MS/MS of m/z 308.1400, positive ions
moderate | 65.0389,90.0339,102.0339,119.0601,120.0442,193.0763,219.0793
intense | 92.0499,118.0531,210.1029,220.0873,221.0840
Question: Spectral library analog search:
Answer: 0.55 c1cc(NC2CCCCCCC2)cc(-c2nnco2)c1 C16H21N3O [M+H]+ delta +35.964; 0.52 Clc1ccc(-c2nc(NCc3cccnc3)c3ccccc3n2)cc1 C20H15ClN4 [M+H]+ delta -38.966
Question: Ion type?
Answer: [M+H]+
Question: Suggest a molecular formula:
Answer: C18H17N3O2
Question: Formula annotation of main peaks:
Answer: 220.0873 C14H10N3+, 210.1029 C13H12N3+, 92.0499 C6H6N+
Question: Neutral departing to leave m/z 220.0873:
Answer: C4H8O2
Question: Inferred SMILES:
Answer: C(C)(C)C(=O)Nc1ccccc1-c1nc2ccccc2[nH]c1=O
Question: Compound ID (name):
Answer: 2-methyl-N-[2-(3-oxo-3,4-dihydroquinoxalin-2-yl)phenyl]propanamide
Question: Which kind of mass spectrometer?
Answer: Bruker timsTOF Pro 2
Question: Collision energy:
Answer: 60 eV
Question: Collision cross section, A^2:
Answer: 169.1
